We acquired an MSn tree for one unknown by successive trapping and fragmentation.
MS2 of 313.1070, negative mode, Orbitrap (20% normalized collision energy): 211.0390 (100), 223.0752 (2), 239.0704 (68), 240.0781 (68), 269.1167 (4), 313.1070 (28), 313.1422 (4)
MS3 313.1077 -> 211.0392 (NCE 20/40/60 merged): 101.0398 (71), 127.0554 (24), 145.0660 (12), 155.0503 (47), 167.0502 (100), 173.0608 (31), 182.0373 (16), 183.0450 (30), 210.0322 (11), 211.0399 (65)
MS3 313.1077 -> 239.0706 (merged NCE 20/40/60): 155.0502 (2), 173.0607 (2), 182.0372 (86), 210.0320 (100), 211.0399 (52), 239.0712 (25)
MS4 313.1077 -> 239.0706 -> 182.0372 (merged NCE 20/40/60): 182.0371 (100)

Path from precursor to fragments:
C18H17O5- -(C5H10O2)-> C13H7O3-
C18H17O5- -(C3H6O2)-> C15H11O3-
Adduct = [M-H]-
Formula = C18H18O5
Smiles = c1(C(=O)c2ccccc2C(=O)O)ccc(OCC)c(OCC)c1
